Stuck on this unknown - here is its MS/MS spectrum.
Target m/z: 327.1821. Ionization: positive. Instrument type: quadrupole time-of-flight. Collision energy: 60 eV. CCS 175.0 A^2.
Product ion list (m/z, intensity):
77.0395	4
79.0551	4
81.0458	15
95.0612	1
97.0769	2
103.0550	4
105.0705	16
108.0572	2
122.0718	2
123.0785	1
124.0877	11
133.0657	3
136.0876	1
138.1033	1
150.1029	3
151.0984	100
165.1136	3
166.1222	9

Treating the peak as [M+H]+ leaves a neutral of 327.1821 - 1.0073 = 326.1748 Da.
Within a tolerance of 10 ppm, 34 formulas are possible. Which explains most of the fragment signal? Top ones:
C11H22N10S -0.4 ppm, 100%
C18H22N4O2 +1.7 ppm, 100%
C15H23FN4O3 -1.8 ppm, 100%
C13H23ClN8 +4.3 ppm, 100%
Explained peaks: C18H22N4O2 ties C11H22N10S. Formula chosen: C18H22N4O2 (+1.7 ppm, RDBE 10).
Fragment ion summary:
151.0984 C7H11N4+, loss of C11H12O2
133.0657 C9H9O+, loss of C9H14N4O
124.0877 C6H10N3+, loss of C12H13NO2
105.0705 C8H9+, loss of C10H14N4O2
103.0550 C8H7+, loss of C10H16N4O2
81.0458 C4H5N2+, loss of C14H18N2O2
79.0551 C6H7+, loss of C12H16N4O2
77.0395 C6H5+, loss of C12H18N4O2; phenyl
Explained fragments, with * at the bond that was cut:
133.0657 *C1CCc2ccccc2O1
124.0877 *c1ccnc(N(C)C)n1
105.0705 *CCc1ccccc1*
103.0550 *CCc1ccccc1*
The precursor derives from N-{[2-(dimethylamino)pyrimidin-4-yl]methyl}-N-methyl-3,4-dihydro-2H-1-benzopyran-2-carboxamide (C18H22N4O2), SMILES C(c1ccnc(N(C)C)n1)N(C)C(=O)C1CCc2ccccc2O1.
